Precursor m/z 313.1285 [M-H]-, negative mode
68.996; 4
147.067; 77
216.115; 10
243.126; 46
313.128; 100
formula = C14H17F3N4O
fragments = 243.126 C13H15N4O-, 216.115 C12H14N3O-, 147.067 C7H7N4-, 68.996 CF3-
groups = alcohol; nitrile; trifluoromethyl
smiles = Cc1nnc(N2CCCC(O)(C(F)(F)F)CC2)c(C#N)c1C
instrument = Bruker timsTOF Pro 2
collision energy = stepped 20/40/60 eV
ccs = 166.0
